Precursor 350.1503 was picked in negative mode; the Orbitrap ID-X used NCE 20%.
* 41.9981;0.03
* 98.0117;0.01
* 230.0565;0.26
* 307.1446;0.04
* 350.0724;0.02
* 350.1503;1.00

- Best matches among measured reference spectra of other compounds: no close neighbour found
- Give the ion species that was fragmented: [M-H]-
- Elemental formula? C20H21N3O3
- Proposed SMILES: C(=O)(Nc1ccc(CC2NC(=O)NC2=O)cc1)C(C)(C)c1ccccc1
